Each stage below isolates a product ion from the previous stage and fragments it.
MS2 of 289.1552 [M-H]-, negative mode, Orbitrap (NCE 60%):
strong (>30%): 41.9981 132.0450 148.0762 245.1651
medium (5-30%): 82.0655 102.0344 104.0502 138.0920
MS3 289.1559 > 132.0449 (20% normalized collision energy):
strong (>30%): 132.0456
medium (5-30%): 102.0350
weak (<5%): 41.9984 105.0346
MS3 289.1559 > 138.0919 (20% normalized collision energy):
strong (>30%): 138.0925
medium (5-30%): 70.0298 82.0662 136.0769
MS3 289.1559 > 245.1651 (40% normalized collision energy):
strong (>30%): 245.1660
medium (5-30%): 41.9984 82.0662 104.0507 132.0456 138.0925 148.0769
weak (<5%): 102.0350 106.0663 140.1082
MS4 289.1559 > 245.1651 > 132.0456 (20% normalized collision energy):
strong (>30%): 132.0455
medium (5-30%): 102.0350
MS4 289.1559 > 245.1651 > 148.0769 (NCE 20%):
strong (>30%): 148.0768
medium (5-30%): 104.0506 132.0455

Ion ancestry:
C16H21N2O3- -(C8H15NO2)-> C8H6NO-
C16H21N2O3- -(C8H9NO2)-> C8H12NO-
C16H21N2O3- -(CO2)-> C15H21N2O- -(C7H15N)-> C8H6NO-
C16H21N2O3- -(CO2)-> C15H21N2O- -(C6H11N)-> C9H10NO-
Q: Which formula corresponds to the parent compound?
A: C16H22N2O3
Q: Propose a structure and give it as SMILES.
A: C(=O)(O)c1ccccc1CNC(=O)CCC1CCCNC1
